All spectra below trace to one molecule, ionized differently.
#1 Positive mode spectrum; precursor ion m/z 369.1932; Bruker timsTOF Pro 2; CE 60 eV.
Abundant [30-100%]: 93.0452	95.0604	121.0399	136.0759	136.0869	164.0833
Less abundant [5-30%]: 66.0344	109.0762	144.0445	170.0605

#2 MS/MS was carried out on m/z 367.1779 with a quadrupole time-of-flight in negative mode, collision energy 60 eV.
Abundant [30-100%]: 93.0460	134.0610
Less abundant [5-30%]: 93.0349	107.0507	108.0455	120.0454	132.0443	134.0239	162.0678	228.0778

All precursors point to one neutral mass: 368.1859 from 369.1932 as [M+H]+, 368.1852 from 367.1779 as [M-H]-.
{"formula": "C20H24N4O3", "fragments": "from the [M-H]- precursor, 228.0778 C12H10N3O2-; 162.0678 C8H8N3O-; 134.0610 C8H8NO-; 108.0455 C6H6NO-; 93.0460 C5H5N2-", "smiles": "CC(C)C(=O)Nc1cc(C(=O)N2CCN(c3cccc(O)c3)CC2)ccn1"}
